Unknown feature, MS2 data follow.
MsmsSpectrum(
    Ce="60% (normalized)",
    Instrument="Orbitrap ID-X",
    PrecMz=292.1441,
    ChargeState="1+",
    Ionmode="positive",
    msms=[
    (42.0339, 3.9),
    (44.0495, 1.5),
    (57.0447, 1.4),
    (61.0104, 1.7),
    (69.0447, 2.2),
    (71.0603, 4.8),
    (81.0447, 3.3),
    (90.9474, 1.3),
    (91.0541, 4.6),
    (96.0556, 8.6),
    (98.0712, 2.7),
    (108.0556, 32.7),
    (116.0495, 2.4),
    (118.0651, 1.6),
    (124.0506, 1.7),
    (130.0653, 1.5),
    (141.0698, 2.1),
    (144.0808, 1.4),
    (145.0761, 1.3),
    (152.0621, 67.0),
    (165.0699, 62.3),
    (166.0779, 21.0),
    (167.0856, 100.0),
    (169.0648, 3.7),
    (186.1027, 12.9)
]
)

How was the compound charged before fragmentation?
[M+H]+
What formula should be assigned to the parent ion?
C18H18N3O+
Is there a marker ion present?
91.0541 = benzyl/tropylium
What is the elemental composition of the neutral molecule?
C18H17N3O
How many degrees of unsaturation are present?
12
Assigned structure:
Cn1cc(NC(=O)C(c2ccccc2)c2ccccc2)cn1
